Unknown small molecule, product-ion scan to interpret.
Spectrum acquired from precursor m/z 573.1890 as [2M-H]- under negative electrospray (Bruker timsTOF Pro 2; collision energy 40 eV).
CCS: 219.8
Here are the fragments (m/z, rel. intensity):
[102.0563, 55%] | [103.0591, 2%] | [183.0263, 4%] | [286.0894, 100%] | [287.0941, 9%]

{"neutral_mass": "287.0969", "precursor_ion": "C26H29F4N2O8-", "fragments": "286.0894 C13H14F2NO4-, 183.0263 C9H5F2O2-, 102.0563 C4H8NO2-", "formula": "C13H15F2NO4", "rdbe": "6", "groups": "carboxylic acid, amide, benzene ring", "smiles": "CC(CNC(=O)Cc1ccc(OC(F)F)cc1)C(=O)O"}
